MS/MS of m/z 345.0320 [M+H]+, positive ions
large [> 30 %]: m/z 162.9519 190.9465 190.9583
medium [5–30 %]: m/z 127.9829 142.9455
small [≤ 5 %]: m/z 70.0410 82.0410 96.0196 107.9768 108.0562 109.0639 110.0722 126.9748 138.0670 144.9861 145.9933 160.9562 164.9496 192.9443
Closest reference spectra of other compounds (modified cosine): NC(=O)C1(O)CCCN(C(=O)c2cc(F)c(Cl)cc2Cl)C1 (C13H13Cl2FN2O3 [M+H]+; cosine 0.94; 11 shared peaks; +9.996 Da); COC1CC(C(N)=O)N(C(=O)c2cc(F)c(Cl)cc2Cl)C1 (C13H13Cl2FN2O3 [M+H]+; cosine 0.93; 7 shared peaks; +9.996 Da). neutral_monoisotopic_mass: 344.0243. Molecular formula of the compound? C13H11Cl2FN4O2. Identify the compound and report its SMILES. O=C(NC1CCOC1c1ncn[nH]1)c1cc(Cl)cc(Cl)c1F. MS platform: Bruker timsTOF Pro 2. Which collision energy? 60 eV. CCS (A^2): 174.7.
